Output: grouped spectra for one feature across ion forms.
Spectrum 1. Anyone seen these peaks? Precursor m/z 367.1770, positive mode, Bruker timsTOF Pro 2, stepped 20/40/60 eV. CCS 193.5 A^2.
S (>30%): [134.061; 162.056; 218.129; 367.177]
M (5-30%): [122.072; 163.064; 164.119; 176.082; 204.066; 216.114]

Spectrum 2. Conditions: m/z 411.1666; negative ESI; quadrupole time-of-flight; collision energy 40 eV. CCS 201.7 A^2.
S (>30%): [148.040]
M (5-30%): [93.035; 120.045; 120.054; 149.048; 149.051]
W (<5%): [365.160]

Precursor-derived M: 366.1697 from 367.1770 as [M+H]+, 366.1684 from 411.1666 as [M+HCOO]-.
Which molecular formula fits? C20H22N4O3
Major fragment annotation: from the [M+HCOO]- precursor, 365.160 C20H21N4O3-; 148.040 C8H6NO2-; 120.045 C7H6NO-; 93.035 C6H5O-
Annotation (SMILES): N1(CCC(=O)Nc2ccc(N3CCCC3)nc2)C(=O)COc2ccccc21
Name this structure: 3-(3-oxo-3,4-dihydro-2H-1,4-benzoxazin-4-yl)-N-[6-(pyrrolidin-1-yl)pyridin-3-yl]propanamide
